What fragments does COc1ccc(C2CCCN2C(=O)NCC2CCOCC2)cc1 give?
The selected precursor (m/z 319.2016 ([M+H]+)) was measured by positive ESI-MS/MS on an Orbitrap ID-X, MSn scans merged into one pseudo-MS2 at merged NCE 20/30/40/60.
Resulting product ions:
65.039; 39.5 (C5H5+) | 70.065; 77.4 (C4H8N+) | 78.046; 38.7 (C6H6+) | 91.054; 100.0 (C7H7+) | 92.026; 49.8 (C6H4O+) | 95.049; 45.5 (C6H7O+)
121.065; 79.3 (C8H9O+) | 125.060; 48.1 (C7H9O2+) | 135.044; 69.2 | 161.096; 97.4 (C11H13O+) | 204.102; 39.3 (C12H14NO2+)
